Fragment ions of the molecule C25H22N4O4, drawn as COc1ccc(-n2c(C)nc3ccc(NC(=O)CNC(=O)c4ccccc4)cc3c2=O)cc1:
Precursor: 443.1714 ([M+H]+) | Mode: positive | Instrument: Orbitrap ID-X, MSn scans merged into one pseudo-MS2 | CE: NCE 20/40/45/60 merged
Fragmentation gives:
443.1713|60 (C25H23N4O4+),282.1237|86 (C16H16N3O2+),267.1002|11,148.0755|45,133.0758|89 (C8H9N2+),131.0602|11 (C8H7N2+),105.0332|42 (C7H5O+),95.0490|27 (C6H7O+)
92.0494|56 (C6H6N+),77.0384|44 (C6H5+),65.0385|100 (C5H5+),51.0229|58
